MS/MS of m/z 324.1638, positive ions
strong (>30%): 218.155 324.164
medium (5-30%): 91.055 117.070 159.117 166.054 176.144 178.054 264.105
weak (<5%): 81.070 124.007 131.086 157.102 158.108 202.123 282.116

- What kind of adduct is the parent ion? [M+H]+
- Empirical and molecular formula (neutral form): C17H25NO3S
- What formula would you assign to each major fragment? 264.105 C14H18NO2S+, 218.155 C14H20NO+, 178.054 C6H12NO3S+, 176.144 C12H18N+, 166.054 C5H12NO3S+, 159.117 C12H15+, 117.070 C9H9+, 91.055 C7H7+
- Which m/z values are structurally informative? 91.055 = benzyl/tropylium
- Exam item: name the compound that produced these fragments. 1-(2-benzylpiperidin-1-yl)-2-(propane-2-sulfonyl)ethan-1-one
- Annotation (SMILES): CC(C)S(=O)(=O)CC(=O)N1CCCCC1Cc1ccccc1
- MS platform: Bruker timsTOF Pro 2
- Which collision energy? 20 eV
- Collision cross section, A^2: 170.0
